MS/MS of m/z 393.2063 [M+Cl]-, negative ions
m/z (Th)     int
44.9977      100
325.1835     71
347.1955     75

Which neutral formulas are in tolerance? C20H30N4O2 (+0.1 ppm), C11H32FN8O2P (-0.2 ppm), C10H28F2N10O2 (+1.2 ppm), C15H30F4N4O (+3.7 ppm); 14 CHNOPSFCl formulas within 5 ppm
Which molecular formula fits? C20H30N4O2
DBE: 8
Identify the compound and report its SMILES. CN(C(=O)C1CC2(CCC2)C1)C1CCCN(C(=O)Cc2ccn[nH]2)CC1
Which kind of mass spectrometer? Orbitrap ID-X
Which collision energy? NCE 20%
